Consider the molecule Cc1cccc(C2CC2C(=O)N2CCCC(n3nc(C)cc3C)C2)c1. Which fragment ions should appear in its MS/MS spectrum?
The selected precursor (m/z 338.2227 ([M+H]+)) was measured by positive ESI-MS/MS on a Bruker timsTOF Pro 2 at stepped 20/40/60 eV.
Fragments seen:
84.081 : 88, 91.054 : 11, 115.055 : 14, 116.062 : 9, 129.070 : 3, 131.086 : 24
141.070 : 26, 144.057 : 29, 159.081 : 28, 180.150 : 7, 242.155 : 21, 338.224 : 100
Ion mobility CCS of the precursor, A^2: 185.4
